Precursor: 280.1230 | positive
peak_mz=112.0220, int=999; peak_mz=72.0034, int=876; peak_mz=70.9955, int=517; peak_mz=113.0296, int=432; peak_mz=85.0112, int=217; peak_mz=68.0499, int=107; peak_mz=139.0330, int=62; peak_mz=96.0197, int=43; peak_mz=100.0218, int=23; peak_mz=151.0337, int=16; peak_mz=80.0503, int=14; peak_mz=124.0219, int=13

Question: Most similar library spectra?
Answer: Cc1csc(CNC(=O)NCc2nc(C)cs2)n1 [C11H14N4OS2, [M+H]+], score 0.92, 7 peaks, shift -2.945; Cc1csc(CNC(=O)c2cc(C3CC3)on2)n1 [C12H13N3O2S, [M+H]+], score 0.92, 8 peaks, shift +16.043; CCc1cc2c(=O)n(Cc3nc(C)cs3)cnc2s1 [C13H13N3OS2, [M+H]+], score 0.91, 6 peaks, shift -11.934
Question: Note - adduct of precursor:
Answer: [M+H]+
Question: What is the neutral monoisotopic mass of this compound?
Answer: 279.1154
Question: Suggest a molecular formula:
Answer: C12H17N5OS
Question: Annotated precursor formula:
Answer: C12H18N5OS+
Question: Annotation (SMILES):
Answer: Cc1csc(CNC(=O)c2cn(C(C)(C)C)nn2)n1
Question: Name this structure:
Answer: 1-tert-butyl-N-[(4-methyl-1,3-thiazol-2-yl)methyl]-1H-1,2,3-triazole-4-carboxamide
Question: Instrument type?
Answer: Bruker timsTOF Pro 2
Question: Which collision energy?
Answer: 60 eV
Question: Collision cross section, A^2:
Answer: 169.5
